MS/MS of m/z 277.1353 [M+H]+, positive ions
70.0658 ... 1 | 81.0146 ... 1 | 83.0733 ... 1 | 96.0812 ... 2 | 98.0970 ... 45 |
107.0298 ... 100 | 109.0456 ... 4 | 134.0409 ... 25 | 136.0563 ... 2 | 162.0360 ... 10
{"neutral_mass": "276.1274", "candidate_formulas": "C15H17FN2O2 (+2.2 ppm), C10H18ClFN6 (+5.3 ppm), C15H20N2OS (-5.8 ppm), C9H19F3N2O4 (-6.0 ppm); 19 CHNOPSFCl formulas within 10 ppm", "formula": "C15H17FN2O2", "groups": "amide; alcohol; benzene ring; indole; aryl fluoride", "smiles": "CN(C(=O)c1cc2c(F)cccc2[nH]1)C1CCCC1O", "instrument": "Bruker timsTOF Pro 2", "collision_energy": "60 eV", "ccs": "163.1"}
